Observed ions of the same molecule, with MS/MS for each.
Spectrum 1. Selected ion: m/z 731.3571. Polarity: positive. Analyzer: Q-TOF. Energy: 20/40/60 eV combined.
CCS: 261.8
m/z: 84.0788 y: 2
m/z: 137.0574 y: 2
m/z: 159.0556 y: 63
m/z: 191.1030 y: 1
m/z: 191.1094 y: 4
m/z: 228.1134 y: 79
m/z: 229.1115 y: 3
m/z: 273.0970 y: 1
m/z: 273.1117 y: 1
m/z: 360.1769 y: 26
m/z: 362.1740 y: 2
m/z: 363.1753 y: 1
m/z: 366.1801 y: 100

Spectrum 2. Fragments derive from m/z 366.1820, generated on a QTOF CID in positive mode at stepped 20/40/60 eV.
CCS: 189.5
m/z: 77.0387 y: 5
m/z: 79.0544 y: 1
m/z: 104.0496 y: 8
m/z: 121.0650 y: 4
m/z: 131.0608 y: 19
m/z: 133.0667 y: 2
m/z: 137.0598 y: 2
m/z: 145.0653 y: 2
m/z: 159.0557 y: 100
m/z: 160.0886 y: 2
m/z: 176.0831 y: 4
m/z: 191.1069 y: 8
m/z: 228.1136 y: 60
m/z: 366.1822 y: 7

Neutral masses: 365.1749 from 731.3571 as [2M+H]+; 365.1747 from 366.1820 as [M+H]+.
Formula	C21H23N3O3
Fragments	from the [M+H]+ precursor, 228.1136 C13H14N3O+, 191.1069 C12H15O2+, 159.0557 C9H7N2O+, 131.0608 C8H7N2+, 77.0387 C6H5+
Smiles	COc1ccc(C2CCCN2C(=O)c2cn3ccc(C)cc3n2)c(OC)c1
